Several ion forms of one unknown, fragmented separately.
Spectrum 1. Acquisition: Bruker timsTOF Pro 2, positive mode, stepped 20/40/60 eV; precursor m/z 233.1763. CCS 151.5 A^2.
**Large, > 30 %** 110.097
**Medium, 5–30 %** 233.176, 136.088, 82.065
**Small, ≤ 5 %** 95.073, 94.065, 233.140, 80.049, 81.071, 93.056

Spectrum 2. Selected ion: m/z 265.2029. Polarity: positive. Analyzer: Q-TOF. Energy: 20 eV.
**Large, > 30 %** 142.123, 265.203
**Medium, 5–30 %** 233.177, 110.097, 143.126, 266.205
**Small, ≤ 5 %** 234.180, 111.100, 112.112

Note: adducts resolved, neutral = 264.1952 from 233.1763 as [M+H-CH3OH]+; 264.1956 from 265.2029 as [M+H]+.
- Formula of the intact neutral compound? C14H24N4O
- Fragment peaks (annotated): from the [M+H-CH3OH]+ precursor, 136.088 C7H10N3+; 110.097 C7H12N+; 95.073 C6H9N+; 82.065 C5H8N+
- In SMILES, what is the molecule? COC1(C)CCCN(Cc2nnc3n2CCCC3)C1
- What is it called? 3-methoxy-3-methyl-1-({5H,6H,7H,8H-[1,2,4]triazolo[4,3-a]pyridin-3-yl}methyl)piperidine
